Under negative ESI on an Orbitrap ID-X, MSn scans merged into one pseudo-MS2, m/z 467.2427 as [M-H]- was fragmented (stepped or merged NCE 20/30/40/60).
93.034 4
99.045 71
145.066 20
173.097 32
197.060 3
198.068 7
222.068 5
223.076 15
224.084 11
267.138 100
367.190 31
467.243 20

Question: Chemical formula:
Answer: C28H36O6
Question: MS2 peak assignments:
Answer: 267.138 C18H19O2-; 173.097 C12H13O-; 99.045 C5H7O2-
Question: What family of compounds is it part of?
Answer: Benzene and substituted derivatives / Diphenylmethanes
Question: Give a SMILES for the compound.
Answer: C(C)C(C)(Oc1ccc(C2(c3ccc(OC(C)(CC)C(=O)O)cc3)CCCCC2)cc1)C(=O)O
Question: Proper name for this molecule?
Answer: clinofibrate
